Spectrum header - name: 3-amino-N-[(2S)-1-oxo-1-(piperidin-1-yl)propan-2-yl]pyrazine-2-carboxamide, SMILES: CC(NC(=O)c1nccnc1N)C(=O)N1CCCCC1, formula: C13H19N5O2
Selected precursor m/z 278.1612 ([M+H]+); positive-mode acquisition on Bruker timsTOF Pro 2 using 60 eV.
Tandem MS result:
strong (>30%): 94.0402
medium (5-30%): 67.0291 86.0967 122.0348
weak (<5%): 96.0555
CCS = 174.2
